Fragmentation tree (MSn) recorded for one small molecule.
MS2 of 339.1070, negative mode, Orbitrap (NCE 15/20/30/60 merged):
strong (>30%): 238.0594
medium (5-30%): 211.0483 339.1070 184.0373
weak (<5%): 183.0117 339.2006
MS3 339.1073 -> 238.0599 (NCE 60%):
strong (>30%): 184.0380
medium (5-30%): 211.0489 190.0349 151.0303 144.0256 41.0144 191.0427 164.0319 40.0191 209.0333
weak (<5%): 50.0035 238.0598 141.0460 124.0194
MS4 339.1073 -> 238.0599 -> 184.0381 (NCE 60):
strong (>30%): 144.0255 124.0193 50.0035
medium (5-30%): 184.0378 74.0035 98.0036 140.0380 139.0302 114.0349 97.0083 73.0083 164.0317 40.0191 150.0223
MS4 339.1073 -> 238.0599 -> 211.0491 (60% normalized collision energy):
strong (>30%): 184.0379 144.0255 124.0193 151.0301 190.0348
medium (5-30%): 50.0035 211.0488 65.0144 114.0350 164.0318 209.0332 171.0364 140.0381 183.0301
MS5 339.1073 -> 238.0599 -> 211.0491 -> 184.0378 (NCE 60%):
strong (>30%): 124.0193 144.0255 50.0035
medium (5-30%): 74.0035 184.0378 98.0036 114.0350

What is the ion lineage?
C15H14F3N4O2- -(C4H7NO2)-> C11H7F3N3- -(C2H2N2)-> C9H5F3N-
C15H14F3N4O2- -(C4H7NO2)-> C11H7F3N3- -(CHN)-> C10H6F3N2- -(CHN)-> C9H5F3N-
ADDUCT: [M-H]-
FORMULA: C15H15F3N4O2
SMILES: CC(CO)NC(=O)Nc1cnc(-c2cccc(C(F)(F)F)c2)cn1
